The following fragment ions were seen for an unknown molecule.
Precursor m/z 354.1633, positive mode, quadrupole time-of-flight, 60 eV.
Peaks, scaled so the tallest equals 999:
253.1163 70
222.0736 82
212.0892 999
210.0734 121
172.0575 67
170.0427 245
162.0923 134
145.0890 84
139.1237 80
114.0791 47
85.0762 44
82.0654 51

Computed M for [M+H]+: 354.1633 - 1.0073 = 353.1560
Of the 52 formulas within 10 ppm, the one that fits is C17H21F2N3O3 (+2.6 ppm, RDBE 8).
Proposed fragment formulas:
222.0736 C12H10F2NO+, loss of C5H12N2O2
212.0892 C11H12F2NO+, loss of C6H10N2O2
210.0734 C11H10F2NO+, loss of C6H12N2O2
170.0427 C8H6F2NO+, loss of C9H16N2O2
145.0890 C10H11N+, loss of C7H11F2N2O3
Likely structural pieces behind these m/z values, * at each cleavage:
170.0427 *CN(*)c1ccc(OC(F)F)cc1
Solution: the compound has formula C17H21F2N3O3 and SMILES N1(C2CCCN(c3ccc(OC(F)F)cc3)C2=O)CCN(C)C(=O)C1.
